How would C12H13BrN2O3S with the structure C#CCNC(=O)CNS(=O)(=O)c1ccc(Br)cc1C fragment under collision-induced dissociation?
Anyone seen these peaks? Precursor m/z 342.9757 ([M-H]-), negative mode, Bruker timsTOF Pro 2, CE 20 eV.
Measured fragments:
m/z	abundance	annotation
82.030	2	C4H4NO-
168.966	4	C7H6Br-
221.992	2
223.971	2
232.928	57	C7H6BrO2S-
247.939	66	C7H7BrNO2S-
287.933	10	C9H7BrNO3S-
342.975	100	C12H12BrN2O3S-
CCS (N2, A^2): 169.7
